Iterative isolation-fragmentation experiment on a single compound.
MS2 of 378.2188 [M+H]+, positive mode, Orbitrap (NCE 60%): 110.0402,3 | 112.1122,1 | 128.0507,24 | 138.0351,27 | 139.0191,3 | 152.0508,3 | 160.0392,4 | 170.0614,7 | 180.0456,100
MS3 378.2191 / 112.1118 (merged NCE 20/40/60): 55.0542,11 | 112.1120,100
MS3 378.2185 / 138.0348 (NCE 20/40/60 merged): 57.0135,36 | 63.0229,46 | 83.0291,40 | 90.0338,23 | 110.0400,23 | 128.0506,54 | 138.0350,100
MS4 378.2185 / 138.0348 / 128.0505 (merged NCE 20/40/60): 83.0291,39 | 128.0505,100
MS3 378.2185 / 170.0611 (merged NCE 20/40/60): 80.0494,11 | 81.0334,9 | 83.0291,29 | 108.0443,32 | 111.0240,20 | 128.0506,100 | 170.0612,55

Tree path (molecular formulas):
C20H29FN3O3+, minus C13H15FN2O3 gives C7H14N+
C20H29FN3O3+, minus C13H24N2O2 gives C7H5FNO+
Formula	C20H28FN3O3
Smiles	CC(=O)Nc1cc(C(=O)N2CCC(CCN3CCOCC3)CC2)ccc1F
